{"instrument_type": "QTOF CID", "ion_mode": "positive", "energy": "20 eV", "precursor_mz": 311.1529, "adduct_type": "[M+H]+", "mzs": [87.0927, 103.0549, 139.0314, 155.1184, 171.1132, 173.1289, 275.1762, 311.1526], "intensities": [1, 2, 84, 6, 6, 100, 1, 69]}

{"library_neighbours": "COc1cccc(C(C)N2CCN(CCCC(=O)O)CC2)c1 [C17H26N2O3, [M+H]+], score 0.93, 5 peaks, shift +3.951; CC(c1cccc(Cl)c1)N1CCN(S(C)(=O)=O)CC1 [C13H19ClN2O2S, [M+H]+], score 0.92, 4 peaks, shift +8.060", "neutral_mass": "310.1448", "formula": "C16H23ClN2O2", "fragments": "173.1289 C8H17N2O2+; 171.1132 C8H15N2O2+; 155.1184 C8H15N2O+; 139.0314 C8H8Cl+", "groups": "carboxylic acid, tertiary amine, benzene ring, piperazine, aryl chloride", "smiles": "C1CN(C(C)c2ccc(Cl)cc2)CCN1CCCC(=O)O", "name": "4-{4-[1-(4-chlorophenyl)ethyl]piperazin-1-yl}butanoic acid"}
